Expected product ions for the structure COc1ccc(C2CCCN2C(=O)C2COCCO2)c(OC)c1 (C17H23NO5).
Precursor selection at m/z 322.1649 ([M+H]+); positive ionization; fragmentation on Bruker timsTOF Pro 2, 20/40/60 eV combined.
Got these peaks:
strong (>30%): 191.1074 [C12H15O2+]
medium (5-30%): 70.0655 [C4H8N+] 87.0444 [C4H7O2+] 121.0657 [C8H9O+] 137.0606 [C8H9O2+] 151.0762 [C9H11O2+] 160.0888 [C11H12O+] 161.0605 [C10H9O2+] 176.0835 [C11H12O2+] 184.0974 [C9H14NO3+] 322.1648 [C17H24NO5+]
Collision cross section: 170.5
